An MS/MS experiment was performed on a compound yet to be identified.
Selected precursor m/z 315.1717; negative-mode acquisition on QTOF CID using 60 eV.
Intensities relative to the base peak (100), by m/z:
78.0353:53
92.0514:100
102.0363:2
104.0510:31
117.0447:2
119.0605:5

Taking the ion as [M-H]-, the neutral mass is 315.1717 + 1.0073 = 316.1790 Da.
Of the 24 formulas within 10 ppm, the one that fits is C18H24N2O3 (+0.9 ppm, RDBE 8).
Taking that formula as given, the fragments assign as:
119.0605 C7H7N2-, loss of C11H16O3
104.0510 C7H6N-, loss of C11H17NO3
92.0514 C6H6N-, loss of C12H17NO3
78.0353 C5H4N-, loss of C13H19NO3
Interpreted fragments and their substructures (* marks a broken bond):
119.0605 *NC(*)Cc1ccncc1
104.0510 *C(*)Cc1ccncc1
92.0514 *Cc1ccncc1
78.0353 *c1ccncc1
What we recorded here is 2-{[2,2-dimethyl-3-(2-methylprop-1-en-1-yl)cyclopropyl]formamido}-3-(pyridin-4-yl)propanoic acid, with formula C18H24N2O3 and SMILES CC(C)=CC1C(C(=O)NC(Cc2ccncc2)C(=O)O)C1(C)C.
